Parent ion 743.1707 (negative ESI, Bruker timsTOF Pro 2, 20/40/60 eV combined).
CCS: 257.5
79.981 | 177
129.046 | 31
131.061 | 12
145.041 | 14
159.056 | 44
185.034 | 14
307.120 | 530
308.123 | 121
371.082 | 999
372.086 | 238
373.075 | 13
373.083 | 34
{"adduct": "[2M-H]-", "formula": "C17H16N4O4S", "fragments": "159.056 C9H7N2O-, 129.046 C8H5N2-, 79.981 H2NO2S-", "groups": "amide; sulfonamide; benzene ring", "name": "2-(4-oxo-1,4-dihydrocinnolin-1-yl)-N-[4-(sulfamoylmethyl)phenyl]acetamide", "smiles": "NS(=O)(=O)Cc1ccc(NC(=O)Cn2ncc(=O)c3ccccc32)cc1"}
